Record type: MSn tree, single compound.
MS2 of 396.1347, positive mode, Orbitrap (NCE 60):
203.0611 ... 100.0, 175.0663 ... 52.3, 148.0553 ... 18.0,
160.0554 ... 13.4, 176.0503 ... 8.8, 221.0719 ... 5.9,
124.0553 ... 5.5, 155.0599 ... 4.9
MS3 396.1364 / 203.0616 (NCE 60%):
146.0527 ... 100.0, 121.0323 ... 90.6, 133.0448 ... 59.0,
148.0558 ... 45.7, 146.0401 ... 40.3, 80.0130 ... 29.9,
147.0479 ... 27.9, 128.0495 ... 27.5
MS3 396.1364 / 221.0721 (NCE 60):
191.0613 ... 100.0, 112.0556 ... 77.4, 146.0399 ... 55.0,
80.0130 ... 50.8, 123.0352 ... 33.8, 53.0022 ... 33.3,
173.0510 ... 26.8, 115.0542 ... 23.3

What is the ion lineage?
C21H19FN3O4+, minus C10H11NO3 gives C11H8FN2O+
Q: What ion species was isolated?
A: [M+H]+
Q: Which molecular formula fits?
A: C21H18FN3O4
Q: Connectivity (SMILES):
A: O=C(Cn1nc(-c2ccccc2F)ccc1=O)NC(Cc1ccccc1)C(=O)O
